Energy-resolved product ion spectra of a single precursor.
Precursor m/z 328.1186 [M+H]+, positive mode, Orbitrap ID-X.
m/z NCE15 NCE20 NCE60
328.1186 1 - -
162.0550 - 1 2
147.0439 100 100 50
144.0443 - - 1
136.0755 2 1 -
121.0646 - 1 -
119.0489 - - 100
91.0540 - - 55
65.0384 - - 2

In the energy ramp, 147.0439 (C9H7O2+) starts as the base peak and 119.0489 (C8H7O+) ends as it.
FRAGMENTS	147.0439 C9H7O2+, 119.0489 C8H7O+, 91.0540 C7H7+
FORMULA	C18H17NO5
SMILES	O=C(C=Cc1ccc(O)cc1)NC(Cc1ccc(O)cc1)C(=O)O
NAME	(2S)-3-(4-hydroxyphenyl)-2-[3-(4-hydroxyphenyl)prop-2-enamido]propanoic acid
